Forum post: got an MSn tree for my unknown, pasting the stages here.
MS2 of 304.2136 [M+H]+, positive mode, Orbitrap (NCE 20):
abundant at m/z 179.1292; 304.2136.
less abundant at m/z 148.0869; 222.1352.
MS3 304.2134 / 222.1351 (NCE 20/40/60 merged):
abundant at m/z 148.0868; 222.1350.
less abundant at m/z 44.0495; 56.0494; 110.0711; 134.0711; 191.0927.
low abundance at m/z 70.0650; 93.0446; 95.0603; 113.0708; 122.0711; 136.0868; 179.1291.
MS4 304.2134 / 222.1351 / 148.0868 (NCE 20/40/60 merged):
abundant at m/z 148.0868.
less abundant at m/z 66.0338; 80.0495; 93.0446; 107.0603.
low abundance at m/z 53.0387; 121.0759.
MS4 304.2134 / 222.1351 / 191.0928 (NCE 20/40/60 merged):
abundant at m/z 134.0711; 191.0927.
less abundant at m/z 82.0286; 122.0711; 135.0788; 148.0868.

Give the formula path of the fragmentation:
C16H26N5O+, minus C6H10 gives C10H16N5O+, minus C2H6N2O gives C8H10N3+
C16H26N5O+, minus C6H10 gives C10H16N5O+, minus CH5N gives C9H11N4O+
1. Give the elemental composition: C16H25N5O
2. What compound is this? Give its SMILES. Cc1ccc(N2CC(N(C)C(=O)NC3CCCCC3)C2)nn1
